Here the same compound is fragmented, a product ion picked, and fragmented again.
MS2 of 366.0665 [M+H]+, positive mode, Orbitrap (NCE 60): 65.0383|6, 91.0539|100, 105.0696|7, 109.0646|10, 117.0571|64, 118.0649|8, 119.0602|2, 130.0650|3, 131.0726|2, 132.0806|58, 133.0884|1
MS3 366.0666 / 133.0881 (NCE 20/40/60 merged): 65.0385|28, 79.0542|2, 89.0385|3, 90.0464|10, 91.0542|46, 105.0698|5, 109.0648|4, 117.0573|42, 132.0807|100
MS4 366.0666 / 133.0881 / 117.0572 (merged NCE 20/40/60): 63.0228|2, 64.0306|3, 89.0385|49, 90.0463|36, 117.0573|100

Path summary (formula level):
C16H17ClN3O3S+, minus C7H6ClN2O3S gives C9H11N+, minus CH4 gives C8H7N+
What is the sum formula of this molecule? C16H16ClN3O3S. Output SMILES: c1cc(Cl)c(S(N)(=O)=O)cc1C(=O)NN1c2ccccc2CC1C. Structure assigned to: Indapamide.
